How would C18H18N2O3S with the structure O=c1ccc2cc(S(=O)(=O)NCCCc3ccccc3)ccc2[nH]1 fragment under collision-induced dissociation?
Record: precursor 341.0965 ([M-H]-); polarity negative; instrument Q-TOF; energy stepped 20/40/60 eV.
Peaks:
341.097 [1.00] = C18H17N2O3S-; 207.000 [0.03] = C9H5NO3S-; 159.033 [0.10]; 143.038 [0.75] = C9H5NO-; 142.030 [0.06] = C9H4NO-; 114.035 [0.09] = C8H4N-
